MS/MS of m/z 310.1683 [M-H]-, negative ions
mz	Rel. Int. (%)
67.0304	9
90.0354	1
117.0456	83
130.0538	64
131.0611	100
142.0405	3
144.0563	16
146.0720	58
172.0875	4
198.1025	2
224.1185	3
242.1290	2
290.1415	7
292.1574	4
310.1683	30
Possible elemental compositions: C17H21N5O (+3.1 ppm), C12H27FN3O3P (-5.9 ppm), C16H25NO5 (+7.4 ppm), C14H25N5OS (-7.7 ppm), C14H31ClNO2P (-8.1 ppm); 19 CHNOPSFCl formulas within 10 ppm
So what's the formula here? C17H21N5O
Identify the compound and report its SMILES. OC1CC(Cn2cccn2)CC1NCc1cccc2cn[nH]c12
Instrument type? Bruker timsTOF Pro 2
Energy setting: 40 eV
Collision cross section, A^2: 174.5
